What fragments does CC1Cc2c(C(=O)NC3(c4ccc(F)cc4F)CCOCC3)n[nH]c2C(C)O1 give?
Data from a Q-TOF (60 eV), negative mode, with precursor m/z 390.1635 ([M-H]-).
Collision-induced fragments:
> 30 %: 132.057 [C7H6N3-] | 5–30 %: 176.084 | ≤ 5 %: 93.014 [C6H2F-]; 105.046 [C6H5N2-]; 113.022 [C6H3F2-]; 131.049
CCS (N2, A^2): 196.9
